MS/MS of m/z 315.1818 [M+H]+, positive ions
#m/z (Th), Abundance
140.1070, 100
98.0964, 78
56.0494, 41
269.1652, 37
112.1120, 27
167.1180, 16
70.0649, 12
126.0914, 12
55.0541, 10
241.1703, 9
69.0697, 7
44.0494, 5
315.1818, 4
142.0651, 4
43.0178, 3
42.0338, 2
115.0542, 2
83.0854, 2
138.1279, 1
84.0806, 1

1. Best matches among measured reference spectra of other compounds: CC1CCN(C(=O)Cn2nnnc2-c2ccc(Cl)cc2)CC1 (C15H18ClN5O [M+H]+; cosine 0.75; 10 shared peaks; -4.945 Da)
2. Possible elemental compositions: C8H24FN8O2P (+0.4 ppm), C17H22N4O2 (+0.8 ppm), C9H26N6O4S (+2.9 ppm); 14 CHNOPSFCl formulas within 5 ppm
3. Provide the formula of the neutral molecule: C17H22N4O2
4. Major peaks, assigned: 140.1070 C8H14NO+, 112.1120 C7H14N+, 98.0964 C6H12N+, 70.0649 C4H8N+, 56.0494 C3H6N+
5. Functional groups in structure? amide, alcohol, benzene ring, piperidine
6. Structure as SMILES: CC1CCN(C(=O)Cn2cc(C(O)c3ccccc3)nn2)CC1
7. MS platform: Orbitrap ID-X, MSn scans merged into one pseudo-MS2
8. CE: stepped or merged NCE 15/20/40/60
